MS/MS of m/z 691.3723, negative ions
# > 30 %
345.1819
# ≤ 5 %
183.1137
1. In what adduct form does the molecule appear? [2M-H]-
2. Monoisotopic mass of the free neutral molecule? 346.1893
3. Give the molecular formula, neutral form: C19H26N2O4
4. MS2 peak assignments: 345.1819 C19H25N2O4-; 183.1137 C9H15N2O2-
5. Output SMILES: Cc1cc(C)cc(OCC(=O)N2CCN(C(C(=O)O)C3CC3)CC2)c1
6. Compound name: 2-cyclopropyl-2-{4-[2-(3,5-dimethylphenoxy)acetyl]piperazin-1-yl}acetic acid
7. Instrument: Bruker timsTOF Pro 2
8. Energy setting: 20/40/60 eV combined
9. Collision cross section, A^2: 262.3
